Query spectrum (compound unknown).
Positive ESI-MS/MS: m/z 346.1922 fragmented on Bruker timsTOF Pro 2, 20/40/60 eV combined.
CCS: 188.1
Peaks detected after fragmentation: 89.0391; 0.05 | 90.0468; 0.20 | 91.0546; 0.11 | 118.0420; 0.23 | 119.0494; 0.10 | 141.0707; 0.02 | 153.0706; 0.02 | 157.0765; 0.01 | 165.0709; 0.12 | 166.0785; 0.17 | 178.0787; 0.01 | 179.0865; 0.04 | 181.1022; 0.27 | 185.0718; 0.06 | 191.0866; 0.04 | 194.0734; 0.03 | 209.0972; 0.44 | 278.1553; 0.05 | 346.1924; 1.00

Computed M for [M+H]+: 346.1922 - 1.0073 = 345.1849
Entry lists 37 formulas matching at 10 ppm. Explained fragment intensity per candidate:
C19H24FN3O2 -1.0 ppm, 95%
C22H23N3O +2.3 ppm, 100%
C19H27N3OS -7.4 ppm, 95%
Fragment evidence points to C22H23N3O; deviation +2.3 ppm, 13 rings plus double bonds.
Taking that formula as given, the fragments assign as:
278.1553 C19H20NO+, loss of C3H4N2
194.0734 C12H8N3+, loss of C10H16O
185.0718 C11H9N2O+, loss of C11H15N
119.0494 C8H7O+, loss of C14H17N3
91.0546 C7H7+, loss of C15H17N3O; benzyl/tropylium
90.0468 C7H6+, loss of C15H18N3O
89.0391 C7H5+, loss of C15H19N3O
For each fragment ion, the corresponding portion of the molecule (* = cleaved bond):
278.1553 *Cc1cccc(C(=O)N2CCCC2Cc2ccccc2)c1
185.0718 *C(=O)c1cccc(Cn2ccnc2)c1
119.0494 *Cc1cccc(C(*)=O)c1
91.0546 *Cc1ccccc1
We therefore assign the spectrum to O=C(c1cccc(Cn2ccnc2)c1)N1CCCC1Cc1ccccc1, a compound of formula C22H23N3O.
